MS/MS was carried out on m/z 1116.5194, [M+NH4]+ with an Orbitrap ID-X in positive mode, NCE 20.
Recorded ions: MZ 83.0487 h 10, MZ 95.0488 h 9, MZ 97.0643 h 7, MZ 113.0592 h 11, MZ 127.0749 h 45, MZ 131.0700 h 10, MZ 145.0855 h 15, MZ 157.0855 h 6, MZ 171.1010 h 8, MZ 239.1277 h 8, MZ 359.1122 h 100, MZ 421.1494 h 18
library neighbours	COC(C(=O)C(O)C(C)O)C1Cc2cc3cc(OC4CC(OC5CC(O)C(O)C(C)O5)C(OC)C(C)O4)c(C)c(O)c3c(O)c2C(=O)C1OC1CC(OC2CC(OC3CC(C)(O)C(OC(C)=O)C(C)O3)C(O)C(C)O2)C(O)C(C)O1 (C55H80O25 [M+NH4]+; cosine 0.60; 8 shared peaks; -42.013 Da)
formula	C53H78O24
fragments	145.0855 C7H13O3+; 131.0700 C6H11O3+; 127.0749 C7H11O2+; 113.0592 C6H9O2+; 83.0487 C5H7O+
smiles	COC(C(=O)C(O)C(C)O)C1Cc2cc3cc(OC4CC(OC5CC(O)C(O)C(C)O5)C(OC)C(C)O4)c(C)c(O)c3c(O)c2C(=O)C1OC1CC(OC2CC(OC3CC(C)(O)C(O)C(C)O3)C(O)C(C)O2)C(O)C(C)O1
